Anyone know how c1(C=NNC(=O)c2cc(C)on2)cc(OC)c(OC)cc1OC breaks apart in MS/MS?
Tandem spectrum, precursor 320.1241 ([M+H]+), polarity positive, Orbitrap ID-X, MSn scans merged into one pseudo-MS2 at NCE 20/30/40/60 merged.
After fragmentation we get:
109.0283	12
150.0674	12	C9H10O2+
152.0466	20
164.0341	20
167.0703	28	C9H11O3+
179.0577	27	C9H9NO3+
194.0812	14	C10H12NO3+
320.1237	100	C15H18N3O5+
